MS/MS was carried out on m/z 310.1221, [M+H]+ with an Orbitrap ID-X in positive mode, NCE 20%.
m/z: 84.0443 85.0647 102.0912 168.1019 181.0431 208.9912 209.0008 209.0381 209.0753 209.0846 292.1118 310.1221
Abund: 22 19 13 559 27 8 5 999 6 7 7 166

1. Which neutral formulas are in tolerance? C14H19N3O3S (+0.4 ppm), C15H12FN7 (+3.2 ppm), C9H19F4N3O2S (+4.6 ppm); 19 CHNOPSFCl formulas within 5 ppm
2. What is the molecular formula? C14H19N3O3S
3. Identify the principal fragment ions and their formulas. 209.0381 C9H9N2O2S+; 168.1019 C9H14NO2+
4. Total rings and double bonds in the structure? 7
5. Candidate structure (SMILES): C(NC(=O)CC1CSc2ncc(C)c(=O)n21)C1CCCO1
